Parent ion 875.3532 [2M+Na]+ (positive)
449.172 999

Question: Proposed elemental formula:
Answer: C20H30N2O6S
Question: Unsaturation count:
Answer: 7
Question: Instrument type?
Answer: Bruker timsTOF Pro 2
Question: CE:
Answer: 20/40/60 eV combined
Question: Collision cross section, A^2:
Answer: 285.9
